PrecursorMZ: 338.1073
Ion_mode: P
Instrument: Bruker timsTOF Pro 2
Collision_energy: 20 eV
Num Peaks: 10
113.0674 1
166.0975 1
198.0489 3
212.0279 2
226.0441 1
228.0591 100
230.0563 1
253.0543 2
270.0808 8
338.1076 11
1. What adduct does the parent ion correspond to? [M+H]+
2. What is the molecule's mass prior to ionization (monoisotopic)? 337.0993
3. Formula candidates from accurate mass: C18H21Cl2NO (0.0 ppm), C16H17ClFN3O2 (+2.0 ppm), C15H20N3O2PS (-4.0 ppm), C16H19NO5S (+4.8 ppm), C9H16FN7O4S (+9.4 ppm); 74 CHNOPSFCl formulas within 10 ppm
4. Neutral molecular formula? C16H17ClFN3O2
5. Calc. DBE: 9
6. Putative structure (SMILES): Fc1ccc(C2CN(Cc3noc(C4CC4)n3)CCO2)c(Cl)c1
